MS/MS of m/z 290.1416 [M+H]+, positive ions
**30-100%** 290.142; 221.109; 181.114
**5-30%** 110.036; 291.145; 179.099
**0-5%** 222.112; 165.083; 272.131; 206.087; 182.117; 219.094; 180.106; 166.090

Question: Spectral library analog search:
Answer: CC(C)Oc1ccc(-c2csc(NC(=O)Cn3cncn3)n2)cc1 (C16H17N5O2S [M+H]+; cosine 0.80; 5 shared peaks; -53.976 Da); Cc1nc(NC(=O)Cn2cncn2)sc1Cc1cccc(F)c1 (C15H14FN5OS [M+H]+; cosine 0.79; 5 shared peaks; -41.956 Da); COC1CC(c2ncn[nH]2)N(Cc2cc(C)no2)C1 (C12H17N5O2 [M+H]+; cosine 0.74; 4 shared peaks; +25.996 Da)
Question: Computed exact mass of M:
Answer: 289.1339
Question: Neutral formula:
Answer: C14H16FN5O
Question: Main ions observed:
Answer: 272.131 C14H15FN5+; 221.109 C12H14FN2O+; 181.114 C10H14FN2+; 179.099 C10H12FN2+; 165.083 C9H10FN2+; 110.036 C4H4N3O+
Question: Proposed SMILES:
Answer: CN1CCCN(C(=O)Cn2cncn2)c2ccc(F)cc21
Question: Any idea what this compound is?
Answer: 1-(7-fluoro-5-methyl-2,3,4,5-tetrahydro-1H-1,5-benzodiazepin-1-yl)-2-(1H-1,2,4-triazol-1-yl)ethan-1-one
Question: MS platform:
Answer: Bruker timsTOF Pro 2
Question: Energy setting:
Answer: 20 eV
Question: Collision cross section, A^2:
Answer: 168.8
